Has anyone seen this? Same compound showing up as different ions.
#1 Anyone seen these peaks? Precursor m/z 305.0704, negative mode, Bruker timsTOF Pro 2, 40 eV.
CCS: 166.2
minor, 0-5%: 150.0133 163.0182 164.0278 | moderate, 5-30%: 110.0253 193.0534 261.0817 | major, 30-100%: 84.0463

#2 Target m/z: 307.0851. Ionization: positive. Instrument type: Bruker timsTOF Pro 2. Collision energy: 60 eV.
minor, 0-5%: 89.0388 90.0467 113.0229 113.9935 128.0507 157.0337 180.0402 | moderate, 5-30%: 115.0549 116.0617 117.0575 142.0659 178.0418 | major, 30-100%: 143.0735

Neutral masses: 306.0777 from 305.0704 as [M-H]-; 306.0778 from 307.0851 as [M+H]+.
FORMULA: C15H15ClN2O3
FRAGMENTS: from the [M-H]- precursor, 261.0817 C14H14ClN2O-; 193.0534 C10H10ClN2-; 164.0278 C9H7ClN-; 110.0253 C5H4NO2-; 84.0463 C4H6NO-
SMILES: O=C(O)C1CC1C(=O)NCCc1c[nH]c2ccc(Cl)cc12
NAME: 2-{[2-(5-chloro-1H-indol-3-yl)ethyl]carbamoyl}cyclopropane-1-carboxylic acid
